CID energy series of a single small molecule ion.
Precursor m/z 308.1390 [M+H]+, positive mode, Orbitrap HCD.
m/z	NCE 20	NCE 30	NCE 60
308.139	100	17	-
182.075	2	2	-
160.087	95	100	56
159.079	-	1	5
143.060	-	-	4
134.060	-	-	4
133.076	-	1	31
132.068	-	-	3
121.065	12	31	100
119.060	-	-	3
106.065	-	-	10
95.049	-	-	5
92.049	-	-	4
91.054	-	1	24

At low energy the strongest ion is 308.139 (C18H18N3O2+), but at high energy 121.065 (C8H9O+) outgrows it.
Major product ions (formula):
160.087 C9H10N3+; 121.065 C8H9O+; 106.065 C7H8N+; 91.054 C7H7+
Deduce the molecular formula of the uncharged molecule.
C18H17N3O2
Compound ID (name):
2-(3-methoxyphenyl)-N-[4-(1H-pyrazol-3-yl)phenyl]acetamide
Give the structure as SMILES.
COc1cccc(CC(=O)Nc2ccc(-c3ccn[nH]3)cc2)c1
